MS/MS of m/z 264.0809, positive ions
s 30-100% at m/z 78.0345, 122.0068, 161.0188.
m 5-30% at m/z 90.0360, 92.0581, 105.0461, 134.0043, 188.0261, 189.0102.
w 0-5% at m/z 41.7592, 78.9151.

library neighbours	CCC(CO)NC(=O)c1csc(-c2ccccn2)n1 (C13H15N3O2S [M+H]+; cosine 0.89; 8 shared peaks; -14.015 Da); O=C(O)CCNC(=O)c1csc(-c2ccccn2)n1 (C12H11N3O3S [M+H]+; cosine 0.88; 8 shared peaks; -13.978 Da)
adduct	[M+H]+
formula	C12H13N3O2S
groups	amide, alcohol, pyridine, thiazole
smiles	CC(CO)NC(=O)c1csc(-c2ccccn2)n1
instrument	Bruker timsTOF Pro 2
collision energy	60 eV
ccs	227.1
